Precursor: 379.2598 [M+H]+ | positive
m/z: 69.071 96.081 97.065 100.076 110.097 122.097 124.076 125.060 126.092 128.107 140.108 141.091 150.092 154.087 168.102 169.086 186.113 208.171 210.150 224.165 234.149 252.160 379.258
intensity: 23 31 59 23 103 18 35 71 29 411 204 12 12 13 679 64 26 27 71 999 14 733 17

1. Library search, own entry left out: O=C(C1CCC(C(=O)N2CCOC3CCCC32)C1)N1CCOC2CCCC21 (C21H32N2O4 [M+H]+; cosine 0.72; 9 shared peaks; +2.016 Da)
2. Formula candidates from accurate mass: C21H34N2O4 (+1.8 ppm), C19H31FN6O (-4.8 ppm), C22H35FN2S (+5.4 ppm); 28 CHNOPSFCl formulas within 10 ppm
3. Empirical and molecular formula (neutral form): C21H34N2O4
4. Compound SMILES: CC(CCC(=O)N1CCOCC2(CC2)C1)CC(=O)N1CCOCC2(CC2)C1
5. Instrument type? Bruker timsTOF Pro 2
6. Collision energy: 40 eV
7. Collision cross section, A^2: 197.4
